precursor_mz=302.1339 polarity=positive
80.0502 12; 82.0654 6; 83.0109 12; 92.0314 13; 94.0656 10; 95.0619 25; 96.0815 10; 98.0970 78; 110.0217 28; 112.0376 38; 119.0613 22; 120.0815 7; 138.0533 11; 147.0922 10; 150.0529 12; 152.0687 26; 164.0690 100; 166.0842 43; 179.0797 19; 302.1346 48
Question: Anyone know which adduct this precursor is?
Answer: [M+H]+
Question: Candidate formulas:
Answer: C11H14F3N7 (+1.1 ppm), C16H19N3OS (+5.8 ppm), C9H20FN3O7 (-6.3 ppm); 30 CHNOPSFCl formulas within 10 ppm
Question: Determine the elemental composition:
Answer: C11H14F3N7
Question: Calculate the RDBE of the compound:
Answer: 7
Question: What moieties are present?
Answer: tertiary amine, pyrrolidine, trifluoromethyl
Question: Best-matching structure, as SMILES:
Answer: C1(CNc2ccc3nnnn3n2)CCN(CC(F)(F)F)C1
Question: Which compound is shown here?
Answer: N-{[1-(2,2,2-trifluoroethyl)pyrrolidin-3-yl]methyl}-[1,2,3,4]tetrazolo[1,5-b]pyridazin-6-amine
Question: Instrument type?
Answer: Bruker timsTOF Pro 2
Question: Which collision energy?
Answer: 20/40/60 eV combined
Question: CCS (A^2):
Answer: 160.1
